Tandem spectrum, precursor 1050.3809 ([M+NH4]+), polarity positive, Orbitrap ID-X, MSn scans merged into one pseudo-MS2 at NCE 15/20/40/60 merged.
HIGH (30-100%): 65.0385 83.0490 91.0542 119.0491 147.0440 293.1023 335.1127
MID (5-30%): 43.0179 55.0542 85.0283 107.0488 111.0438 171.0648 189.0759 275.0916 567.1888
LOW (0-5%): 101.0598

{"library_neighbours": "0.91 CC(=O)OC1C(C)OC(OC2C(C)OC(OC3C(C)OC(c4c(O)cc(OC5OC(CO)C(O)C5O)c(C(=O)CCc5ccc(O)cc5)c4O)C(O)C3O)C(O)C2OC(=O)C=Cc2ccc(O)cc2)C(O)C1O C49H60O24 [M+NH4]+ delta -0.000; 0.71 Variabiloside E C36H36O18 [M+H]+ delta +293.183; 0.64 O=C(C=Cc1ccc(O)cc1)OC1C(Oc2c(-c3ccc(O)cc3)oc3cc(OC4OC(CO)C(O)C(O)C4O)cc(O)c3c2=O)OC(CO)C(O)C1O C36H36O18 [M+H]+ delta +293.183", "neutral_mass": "1032.3475", "formula": "C49H60O24", "fragments": "147.0440 C9H7O2+; 119.0491 C8H7O+; 91.0542 C7H7+; 83.0490 C5H7O+; 65.0385 C5H5+", "diagnostic_ions": "147.0440 = coumaroyl acylium; 107.0488 = hydroxybenzyl; 91.0542 = benzyl/tropylium", "class": "Phenylpropanoids and polyketides > Flavonoids > Flavonoid glycosides", "smiles": "CC(=O)OC1C(OC2C(C)OC(Oc3cc(O)c(C4OCC(O)C(O)C4OC4OC(C)C(O)C(O)C4O)c(O)c3C(=O)CCc3ccc(O)cc3)C(OC(=O)C=Cc3ccc(O)cc3)C2O)OC(C)C(O)C1O"}
